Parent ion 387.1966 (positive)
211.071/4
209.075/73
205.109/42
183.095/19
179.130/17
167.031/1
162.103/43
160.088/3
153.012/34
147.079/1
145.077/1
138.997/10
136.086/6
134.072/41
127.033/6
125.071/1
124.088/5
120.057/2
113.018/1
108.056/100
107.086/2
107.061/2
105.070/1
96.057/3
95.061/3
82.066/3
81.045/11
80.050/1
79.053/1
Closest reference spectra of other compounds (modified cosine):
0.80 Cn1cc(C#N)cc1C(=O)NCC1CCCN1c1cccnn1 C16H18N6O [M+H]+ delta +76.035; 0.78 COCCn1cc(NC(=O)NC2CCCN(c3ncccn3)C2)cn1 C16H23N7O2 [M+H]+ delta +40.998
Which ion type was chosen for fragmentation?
[M+H]+
Formulas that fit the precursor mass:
C15H29ClF2N4O3 (-0.8 ppm), C19H26N6OS (+1.1 ppm), C18H36ClFOS2 (+3.4 ppm); 82 CHNOPSFCl formulas within 10 ppm
Proposed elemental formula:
C19H26N6OS
Annotated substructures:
urea, piperidine, thiazole
Suggested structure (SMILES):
CCC1CCc2nc(NC(=O)NC3CCN(c4cccnn4)CC3)sc2C1
Which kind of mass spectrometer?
Bruker timsTOF Pro 2
CE:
60 eV
Collision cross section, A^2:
193.4
